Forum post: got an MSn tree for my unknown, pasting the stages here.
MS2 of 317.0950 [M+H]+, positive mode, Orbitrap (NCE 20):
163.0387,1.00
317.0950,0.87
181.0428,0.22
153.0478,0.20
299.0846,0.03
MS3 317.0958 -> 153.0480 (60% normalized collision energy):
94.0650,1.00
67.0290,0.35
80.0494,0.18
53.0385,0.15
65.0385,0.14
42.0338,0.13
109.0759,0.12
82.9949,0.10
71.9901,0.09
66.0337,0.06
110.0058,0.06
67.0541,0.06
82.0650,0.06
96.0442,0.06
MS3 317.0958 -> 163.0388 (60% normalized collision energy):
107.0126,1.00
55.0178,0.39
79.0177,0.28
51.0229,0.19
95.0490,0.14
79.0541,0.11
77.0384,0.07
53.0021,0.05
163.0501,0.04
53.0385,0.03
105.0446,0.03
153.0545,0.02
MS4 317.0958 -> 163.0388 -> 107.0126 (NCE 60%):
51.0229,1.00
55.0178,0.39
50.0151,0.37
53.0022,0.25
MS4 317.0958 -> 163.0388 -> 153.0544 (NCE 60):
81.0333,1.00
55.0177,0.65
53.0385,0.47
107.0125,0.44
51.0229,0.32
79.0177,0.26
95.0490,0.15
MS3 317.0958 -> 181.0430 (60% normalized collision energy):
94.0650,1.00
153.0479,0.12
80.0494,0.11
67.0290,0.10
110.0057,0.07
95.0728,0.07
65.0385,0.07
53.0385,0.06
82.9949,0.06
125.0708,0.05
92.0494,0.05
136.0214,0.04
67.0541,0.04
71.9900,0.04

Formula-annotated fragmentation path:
C16H17N2O3S+ -(C9H8O3)-> C7H9N2S+
C16H17N2O3S+ -(C7H10N2S)-> C9H7O3+ -(C3H4O)-> C6H3O2+
C16H17N2O3S+ -(C8H8O2)-> C8H9N2OS+
Formula: C16H16N2O3S
Smiles: Cc1cc(C)nc(SCC(=O)c2ccc3c(c2)OCCO3)n1
